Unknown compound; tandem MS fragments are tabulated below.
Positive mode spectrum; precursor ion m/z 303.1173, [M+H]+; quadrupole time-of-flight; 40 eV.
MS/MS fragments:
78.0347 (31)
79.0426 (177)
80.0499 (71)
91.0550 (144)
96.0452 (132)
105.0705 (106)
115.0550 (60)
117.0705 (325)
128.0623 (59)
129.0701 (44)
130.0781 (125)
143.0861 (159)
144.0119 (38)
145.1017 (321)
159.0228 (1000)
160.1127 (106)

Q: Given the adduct [M+H]+, what is the neutral mass? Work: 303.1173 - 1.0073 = 302.1100 Da.
Elemental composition C16H18N2O2S (+3.7 ppm, RDBE 9), picked from 49 formulas within 10 ppm.
Fragment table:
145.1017 C11H13+, loss of C5H6N2O2S
143.0861 C11H11+, loss of C5H8N2O2S
130.0781 C10H10+, loss of C6H9N2O2S
117.0705 C9H9+, loss of C7H10N2O2S
105.0705 C8H9+, loss of C8H10N2O2S
91.0550 C7H7+, loss of C9H12N2O2S; benzyl/tropylium
79.0426 C5H5N+, loss of C11H14NO2S
Assign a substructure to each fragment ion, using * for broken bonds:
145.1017 *CC1(C)Cc2ccccc2C1
143.0861 *CC1(C)Cc2ccccc2C1
130.0781 *C1(C)Cc2ccccc2C1
117.0705 *C1(*)Cc2ccccc2C1
These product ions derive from CC1(CNS(=O)(=O)c2cccnc2)Cc2ccccc2C1, molecular formula C16H18N2O2S.
